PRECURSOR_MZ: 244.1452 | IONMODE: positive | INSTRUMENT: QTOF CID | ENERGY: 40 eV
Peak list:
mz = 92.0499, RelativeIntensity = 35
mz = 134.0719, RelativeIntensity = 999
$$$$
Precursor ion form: [M+H]+
Monoisotopic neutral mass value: 243.1372
Formula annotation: C14H17N3O
Which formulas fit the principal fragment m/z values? 134.0719 C7H8N3+
Structure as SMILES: CC(=O)Nc1nc2ccccc2n1C1CCCC1
